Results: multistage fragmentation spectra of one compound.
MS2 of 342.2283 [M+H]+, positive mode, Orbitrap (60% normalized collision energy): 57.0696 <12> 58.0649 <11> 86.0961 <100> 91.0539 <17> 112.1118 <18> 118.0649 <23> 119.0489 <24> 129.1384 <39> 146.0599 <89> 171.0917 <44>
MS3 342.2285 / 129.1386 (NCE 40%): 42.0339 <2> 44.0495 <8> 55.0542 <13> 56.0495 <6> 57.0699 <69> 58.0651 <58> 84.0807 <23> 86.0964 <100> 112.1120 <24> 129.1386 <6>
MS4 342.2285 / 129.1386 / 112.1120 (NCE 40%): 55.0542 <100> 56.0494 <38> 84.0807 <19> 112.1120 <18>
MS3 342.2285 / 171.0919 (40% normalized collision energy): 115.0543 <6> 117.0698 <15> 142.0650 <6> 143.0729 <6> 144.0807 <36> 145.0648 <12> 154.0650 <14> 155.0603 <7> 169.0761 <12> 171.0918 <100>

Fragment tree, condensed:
C19H28N5O+, minus C12H11N3O gives C7H17N2+, minus H3N gives C7H14N+
C19H28N5O+, minus C8H17N3O gives C11H11N2+
Suggest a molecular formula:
C19H27N5O
Best-matching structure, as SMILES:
CC1(C)CN(C(=O)NCc2ccccc2Cn2cccn2)CCCN1
